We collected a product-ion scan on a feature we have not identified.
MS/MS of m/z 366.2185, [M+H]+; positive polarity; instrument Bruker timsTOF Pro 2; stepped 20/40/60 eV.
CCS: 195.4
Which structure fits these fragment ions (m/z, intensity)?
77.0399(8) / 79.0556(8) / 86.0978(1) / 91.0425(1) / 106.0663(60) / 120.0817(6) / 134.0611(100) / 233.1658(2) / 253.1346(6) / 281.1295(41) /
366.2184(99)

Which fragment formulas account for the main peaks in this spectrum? 281.1295 C17H17N2O2+, 134.0611 C8H8NO+, 106.0663 C7H8N+, 79.0556 C6H7+, 77.0399 C6H5+
Are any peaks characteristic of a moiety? 77.0399 = phenyl
Neutral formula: C22H27N3O2
Which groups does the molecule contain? amide, benzene ring, pyridine, piperidine
Q: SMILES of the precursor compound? O=C(CN(C(=O)c1ccc(C)nc1C)c1ccc(C)cc1)N1CCCCC1
